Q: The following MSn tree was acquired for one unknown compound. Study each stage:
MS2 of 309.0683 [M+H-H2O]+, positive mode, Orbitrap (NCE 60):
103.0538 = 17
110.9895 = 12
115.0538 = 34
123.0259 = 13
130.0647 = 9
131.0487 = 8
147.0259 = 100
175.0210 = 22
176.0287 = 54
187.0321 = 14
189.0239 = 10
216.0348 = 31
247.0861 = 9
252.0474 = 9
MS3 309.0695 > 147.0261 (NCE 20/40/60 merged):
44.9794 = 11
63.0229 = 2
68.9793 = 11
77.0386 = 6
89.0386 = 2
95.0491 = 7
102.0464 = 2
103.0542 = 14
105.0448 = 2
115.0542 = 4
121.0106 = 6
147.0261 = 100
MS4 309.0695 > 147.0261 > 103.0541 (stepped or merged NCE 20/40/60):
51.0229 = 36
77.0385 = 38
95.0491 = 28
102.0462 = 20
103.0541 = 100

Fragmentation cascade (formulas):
C17H13N2O2S+ -(C8H6N2O2)-> C9H7S+ -(CS)-> C8H7+
1. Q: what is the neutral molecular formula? C17H14N2O3S
2. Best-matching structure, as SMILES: OC(CNc1nc2ccccc2o1)c1ccc(-c2ccco2)s1
